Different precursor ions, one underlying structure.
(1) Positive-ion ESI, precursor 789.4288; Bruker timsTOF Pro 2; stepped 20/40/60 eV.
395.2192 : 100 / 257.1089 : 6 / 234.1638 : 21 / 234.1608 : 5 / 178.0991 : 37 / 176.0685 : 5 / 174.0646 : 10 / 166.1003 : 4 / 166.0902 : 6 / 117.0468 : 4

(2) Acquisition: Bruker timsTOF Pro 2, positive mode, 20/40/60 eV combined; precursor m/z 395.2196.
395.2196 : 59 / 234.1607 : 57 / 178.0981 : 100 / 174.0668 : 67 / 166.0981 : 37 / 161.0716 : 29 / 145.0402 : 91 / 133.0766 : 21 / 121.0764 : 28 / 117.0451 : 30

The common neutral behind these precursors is 394.2108 from 789.4288 as [2M+H]+, 394.2123 from 395.2196 as [M+H]+.
{"formula": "C21H26N6O2", "fragments": "from the [2M+H]+ precursor, 395.2192 C21H27N6O2+; 234.1608 C13H20N3O+; 178.0991 C9H12N3O+; 174.0646 C9H8N3O+", "smiles": "Cn1cc(C2C(CNC(=O)c3ccn4cncc4c3)CC(=O)N2C(C)(C)C)cn1"}
